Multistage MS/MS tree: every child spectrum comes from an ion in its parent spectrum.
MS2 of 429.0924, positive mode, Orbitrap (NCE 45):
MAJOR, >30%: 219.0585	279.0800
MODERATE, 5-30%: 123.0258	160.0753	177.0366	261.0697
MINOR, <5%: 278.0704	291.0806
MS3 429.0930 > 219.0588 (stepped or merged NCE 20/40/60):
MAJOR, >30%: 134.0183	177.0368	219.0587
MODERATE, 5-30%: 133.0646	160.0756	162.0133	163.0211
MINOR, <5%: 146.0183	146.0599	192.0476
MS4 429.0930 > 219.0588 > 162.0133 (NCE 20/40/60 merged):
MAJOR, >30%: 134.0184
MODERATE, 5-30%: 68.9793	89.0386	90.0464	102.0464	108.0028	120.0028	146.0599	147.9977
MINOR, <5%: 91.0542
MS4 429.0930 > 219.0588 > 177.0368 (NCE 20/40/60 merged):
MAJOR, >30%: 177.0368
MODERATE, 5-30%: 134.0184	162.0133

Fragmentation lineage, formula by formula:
C21H21N2O4S2+ -(C10H10O3S)-> C11H11N2OS+ -(CH2N2)-> C10H9OS+
- Determine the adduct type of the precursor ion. [M+H]+
- Which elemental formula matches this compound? C21H20N2O4S2
- In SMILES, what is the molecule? COc1ccc(-c2nc(NC(=O)CSc3ccccc3)sc2CCC(=O)O)cc1
